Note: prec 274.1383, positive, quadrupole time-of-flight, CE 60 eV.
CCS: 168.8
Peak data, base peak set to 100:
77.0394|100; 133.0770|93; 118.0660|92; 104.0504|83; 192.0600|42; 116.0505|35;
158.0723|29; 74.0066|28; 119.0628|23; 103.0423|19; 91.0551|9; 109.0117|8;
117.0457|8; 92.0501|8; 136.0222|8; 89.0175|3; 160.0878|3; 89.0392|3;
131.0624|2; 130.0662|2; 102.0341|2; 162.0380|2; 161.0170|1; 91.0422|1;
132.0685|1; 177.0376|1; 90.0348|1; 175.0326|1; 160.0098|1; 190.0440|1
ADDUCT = [M+H]+
FORMULA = C15H19N3S
GROUPS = thioether; benzene ring
SMILES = Cn1c(SCC2(C)CCC2)nnc1-c1ccccc1
